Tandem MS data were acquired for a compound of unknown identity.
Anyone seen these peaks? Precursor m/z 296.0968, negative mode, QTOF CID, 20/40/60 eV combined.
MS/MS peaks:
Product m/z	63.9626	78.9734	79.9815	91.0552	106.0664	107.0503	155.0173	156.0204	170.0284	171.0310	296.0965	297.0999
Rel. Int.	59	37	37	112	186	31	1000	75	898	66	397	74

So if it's [M-H]-, the molecule itself is 296.0968 + 1.0073 = 297.1041 Da.
Neutral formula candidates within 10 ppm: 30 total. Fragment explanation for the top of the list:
C12H13F2N5O2 +1.2 ppm, 92%
C11H20FNO5S -1.8 ppm, 92%
C14H19NO4S +2.0 ppm, 92%
The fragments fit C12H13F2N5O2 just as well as C14H19NO4S, but the true formula is C14H19NO4S (+2.0 ppm, RDBE 6).
So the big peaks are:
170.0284 C7H8NO2S-, loss of C7H10O2
155.0173 C7H7O2S-, loss of C7H11NO2
107.0503 C7H7O-, loss of C7H11NO3S
106.0664 C7H8N-, loss of C7H10O4S
91.0552 C7H7-, loss of C7H11NO4S
79.9815 H2NO2S-, loss of C14H16O2
78.9734 HNO2S-, loss of C14H17O2
63.9626 O2S-, loss of C14H18NO2
Matched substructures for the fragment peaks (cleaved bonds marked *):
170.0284 *NS(=O)(=O)c1ccc(C)cc1
155.0173 *S(=O)(=O)c1ccc(C)cc1
107.0503 *C(=O)C1(*)CCCCC1
91.0552 *c1ccc(C)cc1
Correct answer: N(C1(C(=O)O)CCCCC1)S(=O)(=O)c1ccc(C)cc1 with formula C14H19NO4S
